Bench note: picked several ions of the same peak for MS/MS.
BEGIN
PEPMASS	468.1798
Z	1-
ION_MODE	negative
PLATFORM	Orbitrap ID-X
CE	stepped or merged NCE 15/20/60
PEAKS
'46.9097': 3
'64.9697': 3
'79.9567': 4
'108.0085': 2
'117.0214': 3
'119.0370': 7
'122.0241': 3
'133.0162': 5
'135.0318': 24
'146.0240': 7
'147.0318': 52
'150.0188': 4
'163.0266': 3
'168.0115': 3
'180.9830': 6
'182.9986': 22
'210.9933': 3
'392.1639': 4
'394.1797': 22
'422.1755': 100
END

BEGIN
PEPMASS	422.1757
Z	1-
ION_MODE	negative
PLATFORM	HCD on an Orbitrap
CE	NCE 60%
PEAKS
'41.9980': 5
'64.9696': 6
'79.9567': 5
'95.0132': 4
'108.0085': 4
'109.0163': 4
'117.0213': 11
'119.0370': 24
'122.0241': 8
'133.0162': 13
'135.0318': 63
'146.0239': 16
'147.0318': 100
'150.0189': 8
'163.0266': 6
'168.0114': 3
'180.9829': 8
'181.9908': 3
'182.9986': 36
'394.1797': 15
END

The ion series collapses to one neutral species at 423.1816 from 468.1798 as [M+HCOO]-; 423.1830 from 422.1757 as [M-H]-.
Elemental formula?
C20H29N3O5S
Give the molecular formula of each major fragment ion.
from the [M-H]- precursor, 394.1797 C19H28N3O4S-, 182.9986 C7H5NO3S-, 147.0318 C8H5NO2-, 135.0318 C7H5NO2-, 119.0370 C7H5NO-
Inferred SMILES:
CCCN(CCC)C(=O)C1CCN(S(=O)(=O)c2ccc3c(c2)NC(=O)CO3)CC1
